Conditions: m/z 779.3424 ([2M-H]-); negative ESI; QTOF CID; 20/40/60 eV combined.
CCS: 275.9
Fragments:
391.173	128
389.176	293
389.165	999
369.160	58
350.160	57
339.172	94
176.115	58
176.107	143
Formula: C21H24F2N2O3
Smiles: c1cc(C2CCN(C(=O)NC(C)c3cccc(OC(F)F)c3)CC2)ccc1O
Name: N-{1-[3-(difluoromethoxy)phenyl]ethyl}-4-(4-hydroxyphenyl)piperidine-1-carboxamide
